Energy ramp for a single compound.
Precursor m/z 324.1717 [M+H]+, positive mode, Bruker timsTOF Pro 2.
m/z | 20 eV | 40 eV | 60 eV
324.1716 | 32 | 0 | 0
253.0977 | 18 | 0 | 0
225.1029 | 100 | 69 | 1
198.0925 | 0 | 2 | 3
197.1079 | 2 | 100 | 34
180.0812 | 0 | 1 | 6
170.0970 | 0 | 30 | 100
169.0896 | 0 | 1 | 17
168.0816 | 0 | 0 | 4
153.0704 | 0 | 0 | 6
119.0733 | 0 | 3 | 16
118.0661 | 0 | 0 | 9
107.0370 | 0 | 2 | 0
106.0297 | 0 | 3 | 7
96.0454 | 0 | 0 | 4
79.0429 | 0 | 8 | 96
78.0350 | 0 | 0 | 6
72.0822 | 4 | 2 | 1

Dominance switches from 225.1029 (C14H13N2O+) to 170.0970 (C12H12N+) across the collision energy range.
{"fragments": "253.0977 C15H13N2O2+; 225.1029 C14H13N2O+; 197.1079 C13H13N2+; 170.0970 C12H12N+; 169.0896 C12H11N+; 119.0733 C8H9N+; 79.0429 C5H5N+", "formula": "C19H21N3O2", "smiles": "O=C(NC(Cc1ccccc1)C(=O)N1CCCC1)c1ccncc1"}
